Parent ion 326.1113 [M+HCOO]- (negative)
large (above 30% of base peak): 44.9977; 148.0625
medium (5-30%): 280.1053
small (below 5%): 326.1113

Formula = C11H15N5O4
Fragments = 280.1053 C11H14N5O4-; 148.0625 C6H6N5-
Class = Purine nucleosides
Smiles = CNc1ncnc2c1ncn2C1OC(CO)C(O)C1O
Name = N6-Methyladenosine
Instrument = Orbitrap ID-X
Collision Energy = NCE 15%
